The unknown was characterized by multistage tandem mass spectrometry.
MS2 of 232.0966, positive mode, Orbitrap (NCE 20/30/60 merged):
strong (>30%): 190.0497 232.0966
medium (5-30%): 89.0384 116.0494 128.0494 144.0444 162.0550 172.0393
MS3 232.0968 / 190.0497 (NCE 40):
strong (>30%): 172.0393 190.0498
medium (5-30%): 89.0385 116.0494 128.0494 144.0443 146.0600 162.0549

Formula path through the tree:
C13H14NO3+, minus C3H6 gives C10H8NO3+
Precursor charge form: [M+H]+. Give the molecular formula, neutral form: C13H13NO3. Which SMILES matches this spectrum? CC(C)n1cc(C(=O)O)c2ccccc2c1=O.
